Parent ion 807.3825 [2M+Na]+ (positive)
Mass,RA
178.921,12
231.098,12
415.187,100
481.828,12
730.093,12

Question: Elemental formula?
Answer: C21H24N6O2
Question: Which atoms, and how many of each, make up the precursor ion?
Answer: C42H48N12NaO4+
Question: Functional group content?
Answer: amide, benzene ring, piperazine, pyrazole, pyrimidine
Question: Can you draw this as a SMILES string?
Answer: CCOc1cc(C)nc(N2CCN(C(=O)c3ccn(-c4ccccc4)n3)CC2)n1
Question: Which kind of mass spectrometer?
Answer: Bruker timsTOF Pro 2
Question: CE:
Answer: 20 eV
Question: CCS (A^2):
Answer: 290.5
